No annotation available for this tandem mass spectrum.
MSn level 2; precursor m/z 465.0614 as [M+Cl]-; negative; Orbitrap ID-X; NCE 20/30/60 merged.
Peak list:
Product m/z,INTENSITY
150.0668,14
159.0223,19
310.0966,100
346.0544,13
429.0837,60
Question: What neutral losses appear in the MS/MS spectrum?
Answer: ClH (hydrogen chloride) to 429.0837
Question: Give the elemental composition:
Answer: C15H22N6O3S3
Question: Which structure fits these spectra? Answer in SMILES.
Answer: CCSc1nnc(NC(=O)C2CCN(S(=O)(=O)c3cn(CC)cn3)CC2)s1
Question: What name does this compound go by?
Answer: 1-[(1-ETHYL-1H-IMIDAZOL-4-YL)SULFONYL]-N-[5-(ETHYLSULFANYL)-1,3,4-THIADIAZOL-2-YL]PIPERIDINE-4-CARBOXAMIDE
